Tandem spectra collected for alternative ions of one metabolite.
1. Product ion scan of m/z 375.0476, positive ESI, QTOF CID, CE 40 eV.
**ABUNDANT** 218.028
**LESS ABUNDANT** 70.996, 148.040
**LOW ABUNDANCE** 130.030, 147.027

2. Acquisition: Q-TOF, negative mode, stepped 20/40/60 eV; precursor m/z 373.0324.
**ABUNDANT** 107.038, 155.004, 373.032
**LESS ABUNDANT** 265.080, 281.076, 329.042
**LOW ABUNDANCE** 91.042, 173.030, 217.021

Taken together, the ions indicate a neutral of 374.0403 from 375.0476 as [M+H]+; 374.0397 from 373.0324 as [M-H]-.
FORMULA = C17H14N2O4S2
FRAGMENTS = from the [M+H]+ precursor, 218.028 C11H8NO2S+
SMILES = C(=O)(O)c1cccc(-c2nc(CS(=O)(=O)c3ccc(C)cn3)cs2)c1
